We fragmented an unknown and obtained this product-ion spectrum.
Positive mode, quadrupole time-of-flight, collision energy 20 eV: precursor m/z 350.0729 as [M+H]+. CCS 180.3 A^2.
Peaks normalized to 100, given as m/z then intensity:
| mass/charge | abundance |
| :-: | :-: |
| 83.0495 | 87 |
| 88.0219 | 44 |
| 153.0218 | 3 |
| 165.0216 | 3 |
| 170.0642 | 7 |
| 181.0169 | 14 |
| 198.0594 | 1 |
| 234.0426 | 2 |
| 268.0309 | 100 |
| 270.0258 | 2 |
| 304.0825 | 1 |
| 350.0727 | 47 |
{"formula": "C16H16ClN3O2S", "smiles": "O=C(C1CCC1)N1CSCC1c1nc(-c2cccc(Cl)c2)no1", "name": "3-(3-chlorophenyl)-5-(3-cyclobutanecarbonyl-1,3-thiazolidin-4-yl)-1,2,4-oxadiazole"}
